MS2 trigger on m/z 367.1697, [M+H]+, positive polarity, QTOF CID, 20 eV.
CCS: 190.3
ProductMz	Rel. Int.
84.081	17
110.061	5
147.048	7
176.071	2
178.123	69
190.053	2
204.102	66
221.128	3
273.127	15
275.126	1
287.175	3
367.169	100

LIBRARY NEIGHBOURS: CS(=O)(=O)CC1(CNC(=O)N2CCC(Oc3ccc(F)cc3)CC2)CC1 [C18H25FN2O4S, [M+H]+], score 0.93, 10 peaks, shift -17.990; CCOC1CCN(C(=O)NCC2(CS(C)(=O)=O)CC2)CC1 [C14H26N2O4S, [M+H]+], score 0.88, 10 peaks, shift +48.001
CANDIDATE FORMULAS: C18H26N2O4S (+3.0 ppm), C16H29ClFN2O2P (-4.1 ppm), C24H21F3 (+7.9 ppm), C22H18N6 (+8.5 ppm), C18H23FN2O5 (+9.1 ppm); 74 CHNOPSFCl formulas within 10 ppm
FORMULA: C18H26N2O4S
PRECURSOR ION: C18H27N2O4S+
FRAGMENTS: 273.127 C12H21N2O3S+, 204.102 C12H14NO2+, 178.123 C11H16NO+, 147.048 C6H11O2S+, 110.061 C6H8NO+, 84.081 C5H10N+
DIAGNOSTIC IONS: 84.081 = tetrahydropyridinium (piperidine type)
RDBE: 7
GROUPS: sulfone; urea; benzene ring; piperidine
SMILES: CS(=O)(=O)CC1(CNC(=O)N2CCC(Oc3ccccc3)CC2)CC1
